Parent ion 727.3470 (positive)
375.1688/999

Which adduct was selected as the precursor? [2M+Na]+. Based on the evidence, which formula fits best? C21H24N2O3. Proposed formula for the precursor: C42H48N4NaO6+. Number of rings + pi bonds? 11. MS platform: Bruker timsTOF Pro 2. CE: 20 eV. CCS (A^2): 265.7.
